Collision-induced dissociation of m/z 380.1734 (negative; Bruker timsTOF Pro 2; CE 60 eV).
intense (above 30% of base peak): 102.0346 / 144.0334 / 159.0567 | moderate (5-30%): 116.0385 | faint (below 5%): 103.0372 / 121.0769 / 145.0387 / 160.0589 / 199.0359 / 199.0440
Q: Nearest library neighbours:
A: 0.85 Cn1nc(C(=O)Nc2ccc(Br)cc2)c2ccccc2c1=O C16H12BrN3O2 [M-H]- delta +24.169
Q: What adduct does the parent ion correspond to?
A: [M-H]-
Q: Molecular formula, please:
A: C20H23N5O3
Q: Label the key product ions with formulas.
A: 159.0567 C9H7N2O-, 116.0385 C7H4N2-, 102.0346 C7H4N-
Q: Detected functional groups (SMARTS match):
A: amide; benzene ring; pyrazole; pyrimidine
Q: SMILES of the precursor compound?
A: CC1Cc2c(nn(C)c2C(=O)NCc2nc3ccccc3c(=O)n2C)C(C)O1
